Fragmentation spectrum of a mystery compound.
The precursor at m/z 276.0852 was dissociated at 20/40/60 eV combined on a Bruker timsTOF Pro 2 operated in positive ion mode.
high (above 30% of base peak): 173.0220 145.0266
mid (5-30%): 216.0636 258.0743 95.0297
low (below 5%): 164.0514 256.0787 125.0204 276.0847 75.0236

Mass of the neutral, [M+H]+ basis: 276.0852 - 1.0073 = 275.0779 Da
Formula: C12H12F3NO3, +3.6 ppm, RDBE 6 (one of 31 candidates at 10 ppm).
Major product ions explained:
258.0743 C12H11F3NO2+, loss of water (H2O)
256.0787 C12H12F2NO3+, loss of hydrogen fluoride (FH)
216.0636 C10H9F3NO+, loss of acetic acid (C2H4O2)
173.0220 C8H4F3O+, loss of C4H9NO2
145.0266 C7H4F3+, loss of C5H9NO3
Substructure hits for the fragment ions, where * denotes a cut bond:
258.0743 *C(=O)CCN(C)C(=O)c1ccccc1C(F)(F)F
216.0636 *CN(C)C(=O)c1ccccc1C(F)(F)F
173.0220 *C(=O)c1ccccc1C(F)(F)F
145.0266 *c1ccccc1C(F)(F)F
Which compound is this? 3-{N-methyl-1-[2-(trifluoromethyl)phenyl]formamido}propanoic acid, C12H12F3NO3, SMILES CN(CCC(=O)O)C(=O)c1ccccc1C(F)(F)F.
